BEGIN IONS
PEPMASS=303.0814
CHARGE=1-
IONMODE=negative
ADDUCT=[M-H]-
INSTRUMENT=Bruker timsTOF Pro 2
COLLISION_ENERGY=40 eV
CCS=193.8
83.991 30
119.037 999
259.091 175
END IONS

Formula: C15H16N2O3S
Fragments: 259.091 C14H15N2OS-; 119.037 C7H5NO-
Neutral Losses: CO2 (carbon dioxide) to 259.091
Groups: carboxylic acid, amide, benzene ring, thiazole
Smiles: CCC(C)(NC(=O)c1ccc(C(=O)O)cc1)c1nccs1
Name: 4-{[2-(1,3-thiazol-2-yl)butan-2-yl]carbamoyl}benzoic acid
